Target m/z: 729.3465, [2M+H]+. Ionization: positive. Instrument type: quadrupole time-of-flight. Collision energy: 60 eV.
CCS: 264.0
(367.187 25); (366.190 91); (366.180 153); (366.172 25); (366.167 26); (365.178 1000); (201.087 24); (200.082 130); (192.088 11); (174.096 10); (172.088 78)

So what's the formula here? C21H21FN4O. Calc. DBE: 13. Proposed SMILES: C1CCc2cc(F)cc(C)c2N1C(=O)Cc1nnc(-c2ccccc2)n1C.
